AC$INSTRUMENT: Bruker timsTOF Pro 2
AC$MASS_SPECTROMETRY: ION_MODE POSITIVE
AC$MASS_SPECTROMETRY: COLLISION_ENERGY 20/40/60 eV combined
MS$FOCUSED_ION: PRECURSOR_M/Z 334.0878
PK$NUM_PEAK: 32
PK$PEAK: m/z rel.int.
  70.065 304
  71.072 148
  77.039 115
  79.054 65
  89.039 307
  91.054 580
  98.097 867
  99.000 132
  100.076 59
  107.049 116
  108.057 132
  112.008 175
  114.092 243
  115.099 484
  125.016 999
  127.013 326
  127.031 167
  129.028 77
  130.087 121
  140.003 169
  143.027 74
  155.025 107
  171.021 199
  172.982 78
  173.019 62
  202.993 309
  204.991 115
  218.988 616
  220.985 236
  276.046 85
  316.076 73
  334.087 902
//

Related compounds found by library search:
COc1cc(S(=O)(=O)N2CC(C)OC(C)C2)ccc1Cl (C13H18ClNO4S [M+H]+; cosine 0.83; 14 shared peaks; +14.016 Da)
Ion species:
[M+H]+
Mass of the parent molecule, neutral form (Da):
333.0802
What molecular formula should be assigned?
C14H20ClNO4S
Key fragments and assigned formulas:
218.988 C8H8ClO3S+; 125.016 C7H6Cl+; 115.099 C6H13NO+; 98.097 C6H12N+; 91.054 C7H7+
Indicative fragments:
125.016 = chlorobenzyl
Compound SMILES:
COc1cc(C)c(Cl)cc1S(=O)(=O)N1CC(C)OC(C)C1
